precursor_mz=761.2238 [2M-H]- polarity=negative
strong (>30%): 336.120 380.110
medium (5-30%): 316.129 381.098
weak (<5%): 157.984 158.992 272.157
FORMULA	C17H20FN3O4S
GROUPS	carboxylic acid; sulfonamide; benzene ring; pyrazole; aryl fluoride
NAME	4-{[5-cyclopropyl-1-(2-methylpropyl)-1H-pyrazol-4-yl]sulfamoyl}-2-fluorobenzoic acid
SMILES	CC(C)Cn1ncc(NS(=O)(=O)c2ccc(C(=O)O)c(F)c2)c1C1CC1
INSTRUMENT	Bruker timsTOF Pro 2
COLLISION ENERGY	stepped 20/40/60 eV
CCS	251.0
